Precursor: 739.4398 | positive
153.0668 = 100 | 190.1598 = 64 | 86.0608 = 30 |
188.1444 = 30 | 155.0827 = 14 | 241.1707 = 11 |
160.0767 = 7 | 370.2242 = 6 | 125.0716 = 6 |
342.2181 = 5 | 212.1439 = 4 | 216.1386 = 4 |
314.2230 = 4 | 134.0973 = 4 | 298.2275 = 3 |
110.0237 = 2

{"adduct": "[2M+H]+", "formula": "C20H27N5O2", "smiles": "CN(C)C(=O)Cn1cc(C(=O)N2CCc3ccc(C(C)(C)C)cc3C2)nn1", "name": "2-[4-(7-tert-butyl-1,2,3,4-tetrahydroisoquinoline-2-carbonyl)-1H-1,2,3-triazol-1-yl]-N,N-dimethylacetamide", "instrument": "Bruker timsTOF Pro 2", "collision_energy": "60 eV", "ccs": "282.4"}
